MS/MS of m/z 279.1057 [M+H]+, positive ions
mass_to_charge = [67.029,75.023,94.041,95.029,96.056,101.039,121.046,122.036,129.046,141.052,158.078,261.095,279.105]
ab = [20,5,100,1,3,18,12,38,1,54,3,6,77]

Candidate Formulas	C13H12F2N4O (+1.8 ppm), C11H17F2N2O2P (-4.1 ppm), C7H15ClN8O2 (-8.0 ppm); 26 CHNOPSFCl formulas within 10 ppm
Formula	C13H12F2N4O
Fragments	261.095 C13H11F2N4+, 141.052 C8H7F2+, 122.036 C5H4N3O+, 75.023 C6H3+
Neutral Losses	H2O (water) to 261.095
Smiles	c1cnc(N)c(C(=O)NCCc2c(F)cccc2F)n1
Instrument	Bruker timsTOF Pro 2
Collision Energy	stepped 20/40/60 eV
Ccs	162.9
